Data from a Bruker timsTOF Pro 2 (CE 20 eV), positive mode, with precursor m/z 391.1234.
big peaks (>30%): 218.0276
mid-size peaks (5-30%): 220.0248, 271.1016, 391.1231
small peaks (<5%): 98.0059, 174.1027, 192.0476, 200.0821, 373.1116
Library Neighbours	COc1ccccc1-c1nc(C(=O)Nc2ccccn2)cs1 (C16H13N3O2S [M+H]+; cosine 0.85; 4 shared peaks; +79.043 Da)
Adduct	[M+H]+
Formula	C21H18N4O2S
Rdbe	15
Smiles	c1ccccc1-n1cc(C)c(NC(=O)c2ccccc2OCc2cscn2)n1
Name	N-(4-methyl-1-phenyl-1H-pyrazol-3-yl)-2-[(1,3-thiazol-4-yl)methoxy]benzamide
